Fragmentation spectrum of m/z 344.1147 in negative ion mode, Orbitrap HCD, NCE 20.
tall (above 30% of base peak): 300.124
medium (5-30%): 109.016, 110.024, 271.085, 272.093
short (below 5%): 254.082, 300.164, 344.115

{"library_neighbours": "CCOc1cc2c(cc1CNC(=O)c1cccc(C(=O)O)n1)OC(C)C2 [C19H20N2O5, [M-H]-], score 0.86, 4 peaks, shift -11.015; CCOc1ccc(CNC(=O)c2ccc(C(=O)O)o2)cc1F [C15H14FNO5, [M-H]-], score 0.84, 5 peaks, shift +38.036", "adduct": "[M-H]-", "formula": "C18H19NO6", "rdbe": "10", "groups": "carboxylic acid; amide; benzene ring; furan", "smiles": "CCOc1cc2c(cc1CNC(=O)c1ccc(C(=O)O)o1)OC(C)C2"}
